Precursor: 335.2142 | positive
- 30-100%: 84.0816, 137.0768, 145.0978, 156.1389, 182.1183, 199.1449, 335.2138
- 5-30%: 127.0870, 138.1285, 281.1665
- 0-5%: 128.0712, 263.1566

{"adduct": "[M+H]+", "neutral_mass": "334.2057", "candidate_formulas": "C21H31ClO (+1.7 ppm), C19H30N2OS (-2.9 ppm), C19H27FN2O2 (+3.8 ppm), C16H31FN2O2S (-6.3 ppm); 21 CHNOPSFCl formulas within 10 ppm", "formula": "C19H27FN2O2", "fragments": "199.1449 C10H19N2O2+; 182.1183 C10H16NO2+; 156.1389 C9H18NO+; 137.0768 C9H10F+; 84.0816 C5H10N+", "smiles": "Cc1cc(C(C)NC(=O)N2CCCC(OC3CCC3)C2)ccc1F", "instrument": "Bruker timsTOF Pro 2", "collision_energy": "20 eV", "ccs": "178.8"}
